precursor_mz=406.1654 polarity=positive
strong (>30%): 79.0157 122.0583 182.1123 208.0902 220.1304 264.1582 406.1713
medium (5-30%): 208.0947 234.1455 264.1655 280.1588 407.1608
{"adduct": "[M+Na]+", "formula": "C19H29NO5S", "smiles": "CC(C)(C)CC(CO)NC(=O)C1(S(=O)(=O)c2ccccc2)CCOCC1", "name": "4-(benzenesulfonyl)-N-(1-hydroxy-4,4-dimethylpentan-2-yl)oxane-4-carboxamide", "instrument": "Bruker timsTOF Pro 2", "collision_energy": "40 eV", "ccs": "192.8"}
